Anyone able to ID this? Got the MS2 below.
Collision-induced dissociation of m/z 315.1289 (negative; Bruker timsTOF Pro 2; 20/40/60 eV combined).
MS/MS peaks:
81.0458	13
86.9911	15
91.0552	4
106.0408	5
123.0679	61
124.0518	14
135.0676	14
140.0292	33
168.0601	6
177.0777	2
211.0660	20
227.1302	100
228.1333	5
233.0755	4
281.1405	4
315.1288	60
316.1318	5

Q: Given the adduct [M-H]-, what is the neutral mass? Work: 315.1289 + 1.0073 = 316.1362 Da.
Of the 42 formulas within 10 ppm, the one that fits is C16H20N4OS (+1.2 ppm, RDBE 9).
Assigned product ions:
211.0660 C8H11N4OS-, loss of C8H8
168.0601 C7H10N3S-, loss of C9H9NO
140.0292 C5H6N3S-, loss of C11H13NO
106.0408 C5H4N3-, loss of C11H15NOS
91.0552 C7H7-, loss of C9H12N4OS
86.9911 C3H3OS-, loss of C13H16N4
Explained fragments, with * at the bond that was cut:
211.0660 *NC(=O)C(C)Sc1nc(C)cc(N)n1
168.0601 *C(C)Sc1nc(C)cc(N)n1
140.0292 *Sc1nc(C)cc(N)n1
106.0408 *c1nc(C)cc(N)n1
The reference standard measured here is 2-[(4-amino-6-methylpyrimidin-2-yl)sulfanyl]-N-(2-phenylethyl)propanamide, C16H20N4OS, Nc1cc(C)nc(SC(C)C(=O)NCCc2ccccc2)n1.
